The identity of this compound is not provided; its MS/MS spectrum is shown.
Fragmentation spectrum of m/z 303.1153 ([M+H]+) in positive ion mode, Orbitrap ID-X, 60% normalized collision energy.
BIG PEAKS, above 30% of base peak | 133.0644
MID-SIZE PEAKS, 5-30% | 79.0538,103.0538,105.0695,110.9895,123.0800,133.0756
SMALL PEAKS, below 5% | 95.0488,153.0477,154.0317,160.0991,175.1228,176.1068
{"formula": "C16H18N2O2S", "smiles": "CCc1ccc(C(=O)NCCNC(=O)c2cccs2)cc1"}
